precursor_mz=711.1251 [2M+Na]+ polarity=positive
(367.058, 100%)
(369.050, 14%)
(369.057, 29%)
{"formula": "C16H13ClN4O3", "precursor_ion": "C32H26Cl2N8NaO6+", "instrument": "Bruker timsTOF Pro 2", "collision_energy": "20 eV", "ccs": "279.8"}
